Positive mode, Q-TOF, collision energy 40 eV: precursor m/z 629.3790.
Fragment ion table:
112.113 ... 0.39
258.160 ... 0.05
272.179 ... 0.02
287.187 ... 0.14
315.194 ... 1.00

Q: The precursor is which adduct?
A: [2M+H]+
Q: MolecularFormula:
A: C16H22N6O
Q: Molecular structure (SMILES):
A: CC1CCN(CC(=O)Nc2cccc(-c3nnnn3C)c2)CC1
